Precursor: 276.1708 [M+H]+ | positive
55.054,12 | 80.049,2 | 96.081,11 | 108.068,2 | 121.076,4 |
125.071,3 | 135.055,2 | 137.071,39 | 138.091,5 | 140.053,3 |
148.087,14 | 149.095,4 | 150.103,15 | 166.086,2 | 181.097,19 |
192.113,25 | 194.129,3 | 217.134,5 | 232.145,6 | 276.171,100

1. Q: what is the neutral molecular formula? C15H21N3O2
2. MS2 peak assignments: 232.145 C13H18N3O+, 217.134 C13H17N2O+, 192.113 C10H14N3O+, 150.103 C8H12N3+, 148.087 C8H10N3+, 137.071 C7H9N2O+, 96.081 C6H10N+, 55.054 C4H7+
3. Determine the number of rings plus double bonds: 7
4. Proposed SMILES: CN(C(=O)CC1CC1)c1ccc(N2CCOCC2)nc1
5. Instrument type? Orbitrap ID-X
6. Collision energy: merged NCE 20/45/60
